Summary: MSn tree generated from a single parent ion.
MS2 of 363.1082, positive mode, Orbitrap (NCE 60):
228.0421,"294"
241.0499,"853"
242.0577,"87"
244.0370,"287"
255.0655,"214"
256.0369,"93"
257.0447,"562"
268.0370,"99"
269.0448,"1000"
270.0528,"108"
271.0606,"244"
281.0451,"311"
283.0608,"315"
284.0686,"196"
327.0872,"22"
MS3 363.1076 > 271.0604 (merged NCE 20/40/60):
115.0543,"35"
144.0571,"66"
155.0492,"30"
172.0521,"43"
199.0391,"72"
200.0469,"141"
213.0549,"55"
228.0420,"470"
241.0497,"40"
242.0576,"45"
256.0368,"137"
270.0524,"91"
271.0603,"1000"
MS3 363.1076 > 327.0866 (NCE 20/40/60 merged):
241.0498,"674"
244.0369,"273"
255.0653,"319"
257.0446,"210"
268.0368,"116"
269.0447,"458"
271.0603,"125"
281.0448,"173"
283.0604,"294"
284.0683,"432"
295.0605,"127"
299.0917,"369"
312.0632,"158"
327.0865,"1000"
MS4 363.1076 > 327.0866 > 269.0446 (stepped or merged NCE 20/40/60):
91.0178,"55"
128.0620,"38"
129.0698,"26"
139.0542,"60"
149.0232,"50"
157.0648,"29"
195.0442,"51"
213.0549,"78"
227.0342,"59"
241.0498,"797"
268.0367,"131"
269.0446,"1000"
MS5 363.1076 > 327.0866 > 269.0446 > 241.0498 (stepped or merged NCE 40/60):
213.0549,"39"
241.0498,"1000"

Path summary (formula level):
C18H19O8+ -(C3H8O3)-> C15H11O5+
C18H19O8+ -(H4O2)-> C18H15O6+ -(C3H6O)-> C15H9O5+ -(CO)-> C14H9O4+
The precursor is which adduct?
[M+H]+
Molecular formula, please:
C18H18O8
NPClassifier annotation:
Polyketides / Xanthones
Putative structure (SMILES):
COc1cc(O)c(C(CO)C(O)CO)c2oc3cccc(O)c3c(=O)c12
Q: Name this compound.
Secosterigmatocystin
